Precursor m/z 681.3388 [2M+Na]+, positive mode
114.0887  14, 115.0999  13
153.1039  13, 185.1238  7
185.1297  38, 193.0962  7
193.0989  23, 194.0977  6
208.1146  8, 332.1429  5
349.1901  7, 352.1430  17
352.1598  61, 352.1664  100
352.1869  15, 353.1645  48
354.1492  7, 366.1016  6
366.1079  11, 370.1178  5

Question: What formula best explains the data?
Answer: C18H23N3O3
Question: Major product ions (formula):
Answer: 193.0962 C10H13N2O2+; 153.1039 C8H13N2O+
Question: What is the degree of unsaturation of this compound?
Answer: 9
Question: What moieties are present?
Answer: amide, methoxy, tertiary amine, benzene ring, pyrrolidine
Question: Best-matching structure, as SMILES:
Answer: CNC(=O)C1(COC)CCCN1Cc1cc(-c2ccccc2)on1
Question: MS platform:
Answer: Bruker timsTOF Pro 2
Question: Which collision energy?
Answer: 40 eV
Question: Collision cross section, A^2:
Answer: 260.7
